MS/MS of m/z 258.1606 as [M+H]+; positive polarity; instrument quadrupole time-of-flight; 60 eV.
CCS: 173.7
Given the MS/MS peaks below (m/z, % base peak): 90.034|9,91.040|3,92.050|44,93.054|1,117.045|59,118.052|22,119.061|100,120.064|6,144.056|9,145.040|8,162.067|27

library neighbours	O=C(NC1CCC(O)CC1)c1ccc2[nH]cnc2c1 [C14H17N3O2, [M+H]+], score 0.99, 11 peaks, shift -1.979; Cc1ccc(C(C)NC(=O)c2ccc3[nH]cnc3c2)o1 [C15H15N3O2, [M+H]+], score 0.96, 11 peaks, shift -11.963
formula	C15H19N3O
rdbe	8
name	N-(2-methylcyclohexyl)-1H-1,3-benzodiazole-5-carboxamide
smiles	CC1CCCCC1NC(=O)c1ccc2[nH]cnc2c1
